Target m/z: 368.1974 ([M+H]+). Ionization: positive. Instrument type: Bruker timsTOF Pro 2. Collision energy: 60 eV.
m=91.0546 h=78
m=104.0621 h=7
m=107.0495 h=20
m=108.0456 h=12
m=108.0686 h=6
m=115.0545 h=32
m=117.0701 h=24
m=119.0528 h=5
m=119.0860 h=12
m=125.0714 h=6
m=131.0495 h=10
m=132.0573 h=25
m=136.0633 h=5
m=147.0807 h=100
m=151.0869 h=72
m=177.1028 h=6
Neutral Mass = 367.1896
Formula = C21H25N3O3
Fragments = 151.0869 C8H11N2O+, 147.0807 C10H11O+, 91.0546 C7H7+
Diagnostic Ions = 107.0495 = hydroxybenzyl, 91.0546 = benzyl/tropylium
Groups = amide; methoxy; benzene ring; pyridine; piperazine
Smiles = C1CC(C(=O)N2CCN(c3cc(OC)ccn3)CC2)c2cc(OC)ccc21
